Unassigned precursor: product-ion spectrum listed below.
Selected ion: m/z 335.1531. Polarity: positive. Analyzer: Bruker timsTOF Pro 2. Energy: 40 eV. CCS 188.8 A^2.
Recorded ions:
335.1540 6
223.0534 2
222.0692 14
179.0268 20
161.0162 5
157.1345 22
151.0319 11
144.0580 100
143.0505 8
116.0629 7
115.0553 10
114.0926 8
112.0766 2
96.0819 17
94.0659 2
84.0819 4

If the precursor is [M+H]+, then M = 335.1531 - 1.0073 = 334.1458 Da.
54 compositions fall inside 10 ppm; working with C18H23ClN2O2 (+3.0 ppm; RDBE 8).
Which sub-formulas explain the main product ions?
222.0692 C12H13ClNO+, loss of C6H11NO
179.0268 C10H8ClO+, loss of C8H16N2O
157.1345 C8H17N2O+, loss of C10H7ClO
151.0319 C9H8Cl+, loss of C9H16N2O2
115.0553 C9H7+, loss of C9H17ClN2O2
114.0926 C6H12NO+, loss of C12H12ClNO
96.0819 C6H10N+, loss of C12H14ClNO2
Annotation: N1(C)CCC2OCCN(C(=O)C3CC3c3cccc(Cl)c3)C2C1, C18H23ClN2O2
